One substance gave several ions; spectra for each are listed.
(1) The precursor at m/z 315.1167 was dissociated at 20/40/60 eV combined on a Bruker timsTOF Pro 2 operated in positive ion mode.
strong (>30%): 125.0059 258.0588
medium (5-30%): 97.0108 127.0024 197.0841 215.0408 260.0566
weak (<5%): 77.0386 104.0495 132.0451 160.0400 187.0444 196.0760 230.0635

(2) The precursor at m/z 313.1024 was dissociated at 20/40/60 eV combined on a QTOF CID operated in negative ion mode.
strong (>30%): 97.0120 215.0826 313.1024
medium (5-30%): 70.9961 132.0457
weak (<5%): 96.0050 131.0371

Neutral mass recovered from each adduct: 314.1094 from 315.1167 as [M+H]+; 314.1097 from 313.1024 as [M-H]-.
{"formula": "C17H18N2O2S", "fragments": "from the [M+H]+ precursor, 258.0588 C14H12NO2S+, 215.0408 C12H9NOS+, 125.0059 C6H5OS+, 97.0108 C5H5S+", "smiles": "Cc1ccc(C(=O)NC2CC2)cc1NC(=O)c1sccc1C"}
